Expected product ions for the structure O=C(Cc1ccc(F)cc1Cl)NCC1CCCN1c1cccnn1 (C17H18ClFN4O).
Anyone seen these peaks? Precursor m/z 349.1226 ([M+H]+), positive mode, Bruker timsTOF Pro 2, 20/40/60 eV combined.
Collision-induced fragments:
349.1234   92 (C17H19ClFN4O+); 179.1300   8; 162.1034   100; 143.0065   17 (C7H5ClF+); 134.0720   15; 120.0563   11; 108.0561   48 (C5H6N3+); 96.0561   4 (C4H6N3+); 81.0450   7 (C4H5N2+)
Ion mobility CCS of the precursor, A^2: 178.8
